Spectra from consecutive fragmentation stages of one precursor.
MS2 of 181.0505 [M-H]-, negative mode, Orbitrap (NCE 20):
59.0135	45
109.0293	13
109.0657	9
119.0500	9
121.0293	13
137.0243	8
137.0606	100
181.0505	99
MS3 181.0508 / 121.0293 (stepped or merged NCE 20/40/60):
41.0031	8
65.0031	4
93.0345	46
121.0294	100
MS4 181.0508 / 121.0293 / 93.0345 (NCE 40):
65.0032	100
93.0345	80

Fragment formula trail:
C9H9O4-, minus C2H4O2 gives C7H5O2-, minus CO gives C6H5O-
Q: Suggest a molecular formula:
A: C9H10O4
Q: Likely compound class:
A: Phenylpropanoic acids
Q: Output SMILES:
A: O=C(O)CCc1ccc(O)c(O)c1
Q: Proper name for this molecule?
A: Dihydrocaffeic acid
